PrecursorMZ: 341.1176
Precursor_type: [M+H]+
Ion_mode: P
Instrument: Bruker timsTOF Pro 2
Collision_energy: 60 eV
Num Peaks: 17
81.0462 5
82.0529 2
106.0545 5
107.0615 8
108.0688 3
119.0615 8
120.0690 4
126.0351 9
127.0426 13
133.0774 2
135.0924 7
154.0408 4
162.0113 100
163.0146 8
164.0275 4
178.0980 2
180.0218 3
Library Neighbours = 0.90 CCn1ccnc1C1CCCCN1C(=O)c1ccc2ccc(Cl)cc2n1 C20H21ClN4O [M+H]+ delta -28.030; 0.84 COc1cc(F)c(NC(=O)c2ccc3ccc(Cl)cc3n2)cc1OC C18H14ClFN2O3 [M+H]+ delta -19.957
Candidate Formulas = C16H22ClN2O2P (-1.2 ppm), C18H17ClN4O (+3.6 ppm), C11H11F3N10 (-5.0 ppm), C14H21N4O2PS (-5.8 ppm), C10H18F2N6O3S (-7.6 ppm); 81 CHNOPSFCl formulas within 10 ppm
Formula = C18H17ClN4O
Precursor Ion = C18H18ClN4O+
Rdbe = 12
Groups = amide; benzene ring; pyridine; piperidine; imidazole; aryl chloride
Smiles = O=C(c1cc(Cl)c2ccccc2n1)N1CCCCC1c1ncc[nH]1
